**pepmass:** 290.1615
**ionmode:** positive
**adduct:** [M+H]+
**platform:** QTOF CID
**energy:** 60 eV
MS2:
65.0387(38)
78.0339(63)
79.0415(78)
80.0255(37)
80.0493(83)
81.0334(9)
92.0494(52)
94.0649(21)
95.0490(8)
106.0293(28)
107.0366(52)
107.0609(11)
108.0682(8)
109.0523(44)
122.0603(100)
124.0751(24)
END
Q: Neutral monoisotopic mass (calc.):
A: 289.1539
Q: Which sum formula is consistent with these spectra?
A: C14H19N5O2
Q: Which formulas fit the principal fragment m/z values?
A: 122.0603 C7H8NO+; 109.0523 C4H5N4+; 107.0366 C4H3N4+; 92.0494 C6H6N+; 80.0493 C5H6N+; 79.0415 C5H5N+; 78.0339 C5H4N+; 65.0387 C5H5+
Q: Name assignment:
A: 3-methoxy-5-{[(3S,4S)-3-methoxy-4-(1H-1,2,3-triazol-4-yl)pyrrolidin-1-yl]methyl}pyridine
Q: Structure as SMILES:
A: COc1cncc(CN2CC(OC)C(c3c[nH]nn3)C2)c1
